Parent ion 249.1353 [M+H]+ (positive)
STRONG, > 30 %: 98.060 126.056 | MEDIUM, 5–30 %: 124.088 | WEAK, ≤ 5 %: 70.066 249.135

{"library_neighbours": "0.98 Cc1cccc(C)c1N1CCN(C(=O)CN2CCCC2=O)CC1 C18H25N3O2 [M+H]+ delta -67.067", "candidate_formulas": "C12H16N4O2 (+2.8 ppm), C12H24OS2 (+4.7 ppm), C7H17ClN8 (+6.3 ppm), C7H16F4N4O (+8.1 ppm), C11H20O6 (+8.2 ppm); 8 CHNOPSFCl formulas within 10 ppm", "formula": "C12H16N4O2", "smiles": "C1CCc2n[nH]cc2N1C(=O)CN1CCCC1=O", "instrument": "Bruker timsTOF Pro 2", "collision_energy": "20 eV", "ccs": "156.7"}
